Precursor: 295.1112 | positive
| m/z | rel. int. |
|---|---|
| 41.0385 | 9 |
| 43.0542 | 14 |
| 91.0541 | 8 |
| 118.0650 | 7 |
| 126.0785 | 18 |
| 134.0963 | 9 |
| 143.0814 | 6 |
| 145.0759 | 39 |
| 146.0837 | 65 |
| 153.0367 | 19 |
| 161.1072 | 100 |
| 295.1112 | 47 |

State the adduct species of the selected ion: [M+H]+. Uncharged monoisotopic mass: 294.1038. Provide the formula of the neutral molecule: C14H18N2O3S. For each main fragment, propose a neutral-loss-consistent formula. 153.0367 C8H9OS+, 126.0785 C6H10N2O+, 91.0541 C7H7+, 43.0542 C3H7+, 41.0385 C3H5+. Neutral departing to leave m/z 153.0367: C6H10N2O2. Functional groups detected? sulfone, benzene ring. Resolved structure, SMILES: Cc1ccc(S(=O)(=O)Cc2noc(C(C)C)n2)cc1C. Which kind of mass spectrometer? Orbitrap ID-X, MSn scans merged into one pseudo-MS2. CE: stepped or merged NCE 20/30/40/60.
